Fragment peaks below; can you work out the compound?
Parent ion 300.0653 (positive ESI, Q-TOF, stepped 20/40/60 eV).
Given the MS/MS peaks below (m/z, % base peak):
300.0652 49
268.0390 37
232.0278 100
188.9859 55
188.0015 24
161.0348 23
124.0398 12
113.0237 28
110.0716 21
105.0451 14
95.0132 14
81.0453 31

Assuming [M+H]+, subtracting the adduct gives 300.0653 - 1.0073 = 299.0580 Da for the neutral.
Of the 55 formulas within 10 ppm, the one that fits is C11H13N3O5S (+1.4 ppm, RDBE 7).
Fragment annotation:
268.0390 C10H10N3O4S+, loss of methanol (CH4O)
232.0278 C8H10NO5S+, loss of C3H4N2
188.9859 C6H5O5S+, loss of C5H9N3
188.0015 C6H6NO4S+, loss of C5H8N2O
113.0237 C5H5O3+, loss of C6H9N3O2S
110.0716 C5H8N3+, loss of C6H6O5S
95.0132 C5H3O2+, loss of C6H11N3O3S
81.0453 C4H5N2+, loss of C7H9NO5S
Bond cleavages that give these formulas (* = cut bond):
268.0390 *C(=O)c1ccc(S(=O)(=O)N(C)Cc2cn[nH]c2)o1
232.0278 *CN(C)S(=O)(=O)c1ccc(C(=O)OC)o1
188.9859 *S(=O)(=O)c1ccc(C(=O)OC)o1
188.0015 *C(=O)c1ccc(S(=O)(=O)N(*)C)o1
The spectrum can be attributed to methyl 5-{methyl[(1H-pyrazol-4-yl)methyl]sulfamoyl}furan-2-carboxylate, C11H13N3O5S, COC(=O)c1ccc(S(=O)(=O)N(C)Cc2cn[nH]c2)o1.
